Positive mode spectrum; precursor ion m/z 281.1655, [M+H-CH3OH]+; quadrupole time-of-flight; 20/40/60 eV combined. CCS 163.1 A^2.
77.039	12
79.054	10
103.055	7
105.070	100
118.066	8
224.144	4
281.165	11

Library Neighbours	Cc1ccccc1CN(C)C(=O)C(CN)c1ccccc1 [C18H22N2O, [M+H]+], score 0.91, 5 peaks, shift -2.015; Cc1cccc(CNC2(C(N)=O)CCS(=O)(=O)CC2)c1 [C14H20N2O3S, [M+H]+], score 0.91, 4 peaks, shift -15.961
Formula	C19H24N2O2
Precursor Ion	C18H21N2O+
Diagnostic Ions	77.039 = phenyl
Smiles	COCc1ccccc1CNC(=O)N(C)Cc1ccccc1C
